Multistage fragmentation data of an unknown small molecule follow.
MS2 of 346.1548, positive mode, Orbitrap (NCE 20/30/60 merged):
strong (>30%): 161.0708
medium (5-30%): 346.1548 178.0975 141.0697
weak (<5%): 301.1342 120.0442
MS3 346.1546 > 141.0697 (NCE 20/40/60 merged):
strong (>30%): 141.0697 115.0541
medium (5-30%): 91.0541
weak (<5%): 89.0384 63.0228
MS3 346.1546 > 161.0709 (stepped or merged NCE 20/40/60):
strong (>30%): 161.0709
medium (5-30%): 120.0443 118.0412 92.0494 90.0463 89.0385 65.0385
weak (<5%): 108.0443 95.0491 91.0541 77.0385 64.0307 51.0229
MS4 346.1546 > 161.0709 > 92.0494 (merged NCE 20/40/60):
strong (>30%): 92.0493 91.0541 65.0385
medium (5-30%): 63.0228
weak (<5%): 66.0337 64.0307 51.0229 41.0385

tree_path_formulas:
C21H20N3O2+ -(C10H11N3O2)-> C11H9+
C21H20N3O2+ -(C12H11NO)-> C9H9N2O+
Adduct	[M+H]+
Formula	C21H19N3O2
Smiles	o1cccc1-c1cc(CNC(=O)Cc2cccc3ccccc23)nn1C
